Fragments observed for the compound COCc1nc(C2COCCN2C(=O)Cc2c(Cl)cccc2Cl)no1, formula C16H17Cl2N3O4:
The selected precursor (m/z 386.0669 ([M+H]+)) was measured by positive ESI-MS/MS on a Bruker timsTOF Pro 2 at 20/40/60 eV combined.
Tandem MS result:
Mz <- c(86.0603, 123.0004, 158.9771, 200.1034, 272.0244, 386.0668)
intensity <- c(999, 23, 427, 105, 130, 20)
CCS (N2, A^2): 183.0
